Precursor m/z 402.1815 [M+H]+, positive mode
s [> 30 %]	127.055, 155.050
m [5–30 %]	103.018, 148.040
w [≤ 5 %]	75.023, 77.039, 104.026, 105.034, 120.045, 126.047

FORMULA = C24H23N3O3
PRECURSOR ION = C24H24N3O3+
RDBE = 15
SMILES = NC(=O)c1ccc(C(=O)N2CCCC(NC(=O)c3ccc4ccccc4c3)C2)cc1
INSTRUMENT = Bruker timsTOF Pro 2
COLLISION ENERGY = 60 eV
CCS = 205.8
